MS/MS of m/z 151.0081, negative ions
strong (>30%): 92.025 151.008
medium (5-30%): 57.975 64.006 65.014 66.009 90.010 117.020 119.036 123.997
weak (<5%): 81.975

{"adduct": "[M-H]-", "formula": "C5H4N4S", "class": "Purines and purine derivatives", "groups": "thiol; imidazole; pyrimidine", "smiles": "Sc1ncnc2nc[nH]c12", "name": "mercaptopurine", "instrument": "Orbitrap ID-X, MSn scans merged into one pseudo-MS2", "collision_energy": "stepped or merged NCE 20/40/45/60"}
